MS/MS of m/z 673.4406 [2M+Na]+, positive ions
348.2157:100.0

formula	C18H31NO4
instrument	Bruker timsTOF Pro 2
collision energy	20 eV
ccs	267.5
